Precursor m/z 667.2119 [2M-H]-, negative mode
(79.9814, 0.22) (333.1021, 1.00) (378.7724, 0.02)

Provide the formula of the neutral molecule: C15H18N4O3S
Which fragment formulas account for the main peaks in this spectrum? 79.9814 H2NO2S-
Substructures: amide, sulfonamide, benzene ring, piperidine, pyrazole
Please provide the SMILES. NS(=O)(=O)C1CCCN(C(=O)c2ccn(-c3ccccc3)n2)C1
Instrument: Bruker timsTOF Pro 2
Energy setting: 40 eV
CCS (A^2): 236.3
